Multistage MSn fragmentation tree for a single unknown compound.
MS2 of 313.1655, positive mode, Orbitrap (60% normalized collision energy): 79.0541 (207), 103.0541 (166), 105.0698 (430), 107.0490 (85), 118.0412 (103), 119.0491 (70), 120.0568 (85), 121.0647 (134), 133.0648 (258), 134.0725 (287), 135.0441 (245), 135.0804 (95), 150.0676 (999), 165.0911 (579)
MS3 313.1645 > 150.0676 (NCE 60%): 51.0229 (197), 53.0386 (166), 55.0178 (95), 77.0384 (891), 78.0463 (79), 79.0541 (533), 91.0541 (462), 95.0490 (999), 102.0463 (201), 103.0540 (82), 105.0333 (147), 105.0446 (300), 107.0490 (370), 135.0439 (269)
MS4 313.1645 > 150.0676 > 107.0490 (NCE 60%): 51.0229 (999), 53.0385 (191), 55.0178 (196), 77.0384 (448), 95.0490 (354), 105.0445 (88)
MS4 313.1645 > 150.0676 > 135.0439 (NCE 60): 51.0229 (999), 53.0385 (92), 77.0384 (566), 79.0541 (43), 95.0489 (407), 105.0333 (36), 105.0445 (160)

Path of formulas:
C17H21N4O2+ -(C8H11N4)-> C9H10O2+ -(C2H3O)-> C7H7O+
C17H21N4O2+ -(C8H11N4)-> C9H10O2+ -(CH3)-> C8H7O2+
adduct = [M+H]+
formula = C17H20N4O2
smiles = COc1ccc(CCNc2nccn3nc(C)cc23)cc1OC
